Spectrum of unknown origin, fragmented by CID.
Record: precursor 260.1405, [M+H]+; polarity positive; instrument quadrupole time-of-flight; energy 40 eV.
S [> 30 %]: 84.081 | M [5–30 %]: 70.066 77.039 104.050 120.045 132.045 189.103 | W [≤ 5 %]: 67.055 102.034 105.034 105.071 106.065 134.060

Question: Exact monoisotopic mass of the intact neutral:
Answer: 259.1321
Question: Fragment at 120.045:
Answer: C7H6NO+
Question: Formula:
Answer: C14H17N3O2
Question: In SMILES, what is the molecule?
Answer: CC(NC1CC1)C(=O)NCc1noc2ccccc12
Question: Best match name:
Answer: N-[(1,2-benzoxazol-3-yl)methyl]-2-(cyclopropylamino)propanamide
